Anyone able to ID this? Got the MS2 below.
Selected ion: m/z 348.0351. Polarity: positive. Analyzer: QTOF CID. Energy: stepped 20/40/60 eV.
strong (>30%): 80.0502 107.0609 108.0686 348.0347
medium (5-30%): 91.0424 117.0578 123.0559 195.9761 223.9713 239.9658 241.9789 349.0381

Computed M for [M+H]+: 348.0351 - 1.0073 = 347.0278
Elemental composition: C15H14BrN3O2, +2.5 ppm, RDBE 10.
Subformula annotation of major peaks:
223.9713 C9H7BrNO+, loss of C6H8N2O
195.9761 C8H7BrN+, loss of C7H8N2O2
123.0559 C6H7N2O+, loss of C9H8BrNO
117.0578 C8H7N+, loss of C7H8BrN2O2
108.0686 C6H8N2+, loss of C9H7BrNO2
107.0609 C6H7N2+, loss of C9H8BrNO2
91.0424 C6H5N+, loss of C9H10BrN2O2
80.0502 C5H6N+, loss of C10H9BrN2O2
The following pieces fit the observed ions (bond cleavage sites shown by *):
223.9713 *C(=O)c1cc(Br)cnc1C1CC1
195.9761 *c1cc(Br)cnc1C1CC1
123.0559 *Nc1cc(CO)ccn1
117.0578 *c1cnc(C2CC2)c(*)c1
So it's n1ccc(CO)cc1NC(=O)c1cc(Br)cnc1C1CC1, which fits C15H14BrN3O2.
